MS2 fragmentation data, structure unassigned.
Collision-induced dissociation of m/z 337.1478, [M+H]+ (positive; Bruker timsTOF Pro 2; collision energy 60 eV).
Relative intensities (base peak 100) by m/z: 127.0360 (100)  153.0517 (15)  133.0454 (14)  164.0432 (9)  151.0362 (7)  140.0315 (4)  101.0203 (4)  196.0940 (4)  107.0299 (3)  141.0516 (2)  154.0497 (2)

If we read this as [M+H]+, the neutral should be 337.1478 - 1.0073 = 336.1405 Da.
Of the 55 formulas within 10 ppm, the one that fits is C16H18F2N4O2 (+2.2 ppm, RDBE 9).
With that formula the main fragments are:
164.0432 C10H6F2+, loss of C6H13N4O2
153.0517 C9H7F2+, loss of C7H12N4O2
151.0362 C9H5F2+, loss of C7H14N4O2
140.0315 C7H4F2N+, loss of C9H15N3O2
127.0360 C7H5F2+, loss of C9H14N4O2
Annotated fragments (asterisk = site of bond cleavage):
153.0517 *CCC(*)c1ccc(F)cc1F
151.0362 *CCC(*)c1ccc(F)cc1F
127.0360 *C(*)c1ccc(F)cc1F
Structure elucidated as Cc1nc(CNC(=O)N2CCCCC2c2ccc(F)cc2F)no1; its formula is C16H18F2N4O2.
